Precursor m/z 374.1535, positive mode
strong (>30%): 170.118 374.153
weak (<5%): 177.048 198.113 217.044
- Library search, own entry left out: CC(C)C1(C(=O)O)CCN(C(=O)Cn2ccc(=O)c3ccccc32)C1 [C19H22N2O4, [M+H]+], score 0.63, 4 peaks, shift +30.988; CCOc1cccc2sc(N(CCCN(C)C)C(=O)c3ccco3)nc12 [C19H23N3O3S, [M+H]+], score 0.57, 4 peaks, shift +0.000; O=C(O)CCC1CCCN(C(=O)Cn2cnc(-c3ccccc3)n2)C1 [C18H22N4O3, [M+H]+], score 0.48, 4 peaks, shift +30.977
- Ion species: [M+H]+
- Neutral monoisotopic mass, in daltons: 373.1460
- Formula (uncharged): C19H23N3O3S
- What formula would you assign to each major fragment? 177.048 C9H9N2S+; 170.118 C9H16NO2+
- Which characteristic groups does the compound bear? ester, amide, tertiary amine, benzene ring, piperidine, thiazole
- Molecular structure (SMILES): CCOC(=O)C1CCCN(CC(=O)Nc2nc(-c3ccccc3)cs2)C1
- So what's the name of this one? ethyl 1-{2-oxo-2-[(4-phenyl-1,3-thiazol-2-yl)amino]ethyl}piperidine-3-carboxylate
- Which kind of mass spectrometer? Orbitrap ID-X
- Collision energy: 20% (normalized)
